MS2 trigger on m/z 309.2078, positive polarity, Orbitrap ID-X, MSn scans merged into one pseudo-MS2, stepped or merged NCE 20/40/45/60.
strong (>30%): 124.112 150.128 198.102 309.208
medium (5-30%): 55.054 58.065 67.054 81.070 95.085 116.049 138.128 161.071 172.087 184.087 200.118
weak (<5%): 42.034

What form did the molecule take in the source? [M+H]+. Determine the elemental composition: C19H24N4. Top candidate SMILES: N#Cc1cc2c(nc1N1CC(N3CC4CCCC4C3)C1)CCC2.
